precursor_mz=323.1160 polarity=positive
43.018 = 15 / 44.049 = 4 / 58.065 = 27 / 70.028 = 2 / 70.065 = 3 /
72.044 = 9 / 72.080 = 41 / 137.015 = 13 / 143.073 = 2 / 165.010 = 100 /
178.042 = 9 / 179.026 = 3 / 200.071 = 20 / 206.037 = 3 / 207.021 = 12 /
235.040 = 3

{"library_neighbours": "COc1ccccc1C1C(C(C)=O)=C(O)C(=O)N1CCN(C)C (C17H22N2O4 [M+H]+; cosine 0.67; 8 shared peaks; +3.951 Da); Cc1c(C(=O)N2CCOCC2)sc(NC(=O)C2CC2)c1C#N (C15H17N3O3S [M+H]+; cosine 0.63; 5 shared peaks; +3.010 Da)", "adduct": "[M+H]+", "neutral_mass": "322.1084", "formula": "C16H19ClN2O3", "fragments": "200.071 C12H10NO2+, 165.010 C9H6ClO+, 72.080 C4H10N+, 58.065 C3H8N+, 43.018 C2H3O+", "smiles": "C(CN(C)C)N1C(=O)C(O)=C(C(C)=O)C1c1ccc(Cl)cc1", "instrument": "Orbitrap ID-X", "collision_energy": "NCE 60"}
